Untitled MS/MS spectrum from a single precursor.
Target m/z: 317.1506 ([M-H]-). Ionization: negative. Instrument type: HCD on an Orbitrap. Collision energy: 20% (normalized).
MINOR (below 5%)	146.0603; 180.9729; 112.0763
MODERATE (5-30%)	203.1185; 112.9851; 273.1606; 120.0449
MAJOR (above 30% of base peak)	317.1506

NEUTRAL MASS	318.1580
PRECURSOR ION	C17H21N2O4-
FRAGMENTS	273.1606 C16H21N2O2-, 203.1185 C12H15N2O-, 146.0603 C9H8NO-, 120.0449 C7H6NO-, 112.0763 C6H10NO-
NEUTRAL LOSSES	CO2 (carbon dioxide) to 273.1606
FORMULA	C17H22N2O4
RDBE	8
GROUPS	carboxylic acid, amide, benzene ring
SMILES	C1CN(C(=O)c2cccc(C(=O)O)c2)CCCN1C(=O)C(C)C
NAME	3-[4-(2-methylpropanoyl)-1,4-diazepane-1-carbonyl]benzoic acid
